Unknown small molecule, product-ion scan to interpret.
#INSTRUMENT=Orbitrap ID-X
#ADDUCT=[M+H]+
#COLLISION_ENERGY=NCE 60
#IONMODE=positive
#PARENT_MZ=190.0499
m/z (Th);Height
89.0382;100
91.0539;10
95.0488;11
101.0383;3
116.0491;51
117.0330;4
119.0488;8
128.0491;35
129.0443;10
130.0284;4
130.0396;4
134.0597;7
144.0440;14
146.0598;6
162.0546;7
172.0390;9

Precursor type [M+H]+; M(neutral) = 190.0499 - 1.0073 = 189.0426 Da.
Considering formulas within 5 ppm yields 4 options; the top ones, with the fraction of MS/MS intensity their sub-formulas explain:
C10H7NO3 +0.2 ppm, 95%
C8H9F2NS +1.3 ppm, 39%
C5H8ClN5O +4.7 ppm, 0%
C5H10F3NOS -4.7 ppm, 0%
With C10H7NO3, the peak at m/z 128.0491 becomes C9H6N+; with C8H9F2NS it stays unassigned.
C10H7NO3 accounts for the largest share of fragment intensity and is selected (+0.2 ppm, RDBE 8).
Taking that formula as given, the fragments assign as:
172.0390 C10H6NO2+, loss of water (H2O)
162.0546 C9H8NO2+, loss of carbon monoxide (CO)
146.0598 C9H8NO+, loss of carbon dioxide (CO2)
144.0440 C9H6NO+, loss of formic acid (or H2O + CO) (CH2O2)
128.0491 C9H6N+, loss of CH2O3
116.0491 C8H6N+, loss of C2H2O3
Annotation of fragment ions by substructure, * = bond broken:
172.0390 *C(=O)c1c[nH]c(=O)c2ccccc12
146.0598 *c1c[nH]c(=O)c2ccccc12
144.0440 *c1c[nH]c(=O)c2ccccc12
Identified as O=C(O)c1c[nH]c(=O)c2ccccc12 (molecular formula C10H7NO3).
What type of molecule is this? Isoquinolines and derivatives
